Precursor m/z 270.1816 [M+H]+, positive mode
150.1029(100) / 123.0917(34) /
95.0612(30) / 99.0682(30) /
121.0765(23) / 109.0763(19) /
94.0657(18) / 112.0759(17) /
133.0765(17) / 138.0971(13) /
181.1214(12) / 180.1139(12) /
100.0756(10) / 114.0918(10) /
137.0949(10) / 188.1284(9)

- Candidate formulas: C13H23N3O3 (+1.4 ppm), C10H24FN3O4 (-2.8 ppm), C8H24ClN7O (+4.6 ppm), C7H24N7O2P (+5.3 ppm), C13H23F4N (-8.7 ppm); 8 CHNOPSFCl formulas within 10 ppm
- Which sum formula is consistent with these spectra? C13H23N3O3
- Any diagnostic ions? 100.0756 = methylene-morpholinium
- Determine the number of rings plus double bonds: 4
- Compound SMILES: COCC(O)CN1CCOC(C)(c2cnn(C)c2)C1
- Instrument: Bruker timsTOF Pro 2
- Which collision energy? 40 eV
- CCS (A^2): 159.2
